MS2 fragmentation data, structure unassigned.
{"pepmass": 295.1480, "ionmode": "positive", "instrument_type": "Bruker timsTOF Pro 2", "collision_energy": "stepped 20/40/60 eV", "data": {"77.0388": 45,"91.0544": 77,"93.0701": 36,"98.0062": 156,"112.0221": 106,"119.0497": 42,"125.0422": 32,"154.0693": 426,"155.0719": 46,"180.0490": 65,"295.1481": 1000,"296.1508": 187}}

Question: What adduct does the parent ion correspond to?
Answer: [M+H]+
Question: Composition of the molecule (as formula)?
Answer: C15H22N2O2S
Question: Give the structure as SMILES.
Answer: C1(C(CO)CNC(=O)c2scnc2C2CCCC2)CC1
